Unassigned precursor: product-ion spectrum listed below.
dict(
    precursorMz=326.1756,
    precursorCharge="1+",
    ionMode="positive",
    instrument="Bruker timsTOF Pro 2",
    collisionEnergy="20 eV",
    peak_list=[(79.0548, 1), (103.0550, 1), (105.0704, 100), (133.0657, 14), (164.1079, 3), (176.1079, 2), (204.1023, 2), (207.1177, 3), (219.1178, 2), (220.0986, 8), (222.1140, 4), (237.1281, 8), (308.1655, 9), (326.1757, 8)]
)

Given [M+H]+, one obtains M = 326.1756 - 1.0073 = 325.1683 Da.
Neutral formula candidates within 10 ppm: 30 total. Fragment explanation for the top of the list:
C20H23NO3 +1.6 ppm, 100%
C14H24N5O2P +4.8 ppm, 100%
C13H20FN7O2 +6.4 ppm, 100%
Tied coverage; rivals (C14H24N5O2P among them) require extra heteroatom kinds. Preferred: C20H23NO3, +1.6 ppm, RDBE 10.
Diagnostic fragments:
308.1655 C20H22NO2+, loss of water (H2O)
222.1140 C12H16NO3+, loss of C8H8
220.0986 C12H14NO3+, loss of C8H10
133.0657 C9H9O+, loss of C11H15NO2
105.0704 C8H9+, loss of C12H15NO3
Structural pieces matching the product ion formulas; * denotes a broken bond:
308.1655 *CCN(Cc1ccc(C)cc1)C(=O)C1OCCc2ccccc21
222.1140 *N(CCO)C(=O)C1OCCc2ccccc21
220.0986 *N(CCO)C(=O)C1OCCc2ccccc21
133.0657 *C1OCCc2ccccc21
ID: Cc1ccc(CN(CCO)C(=O)C2OCCc3ccccc32)cc1  FORMULA: C20H23NO3
